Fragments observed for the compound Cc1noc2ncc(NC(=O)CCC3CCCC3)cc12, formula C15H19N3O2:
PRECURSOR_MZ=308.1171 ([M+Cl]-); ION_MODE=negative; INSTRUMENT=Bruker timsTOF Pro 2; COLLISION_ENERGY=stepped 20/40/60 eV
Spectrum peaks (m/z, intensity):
HIGH, 30-100% at m/z 160.0145	257.1180	272.1412.
MID, 5-30% at m/z 132.0205	213.1044.
LOW, 0-5% at m/z 133.0307.
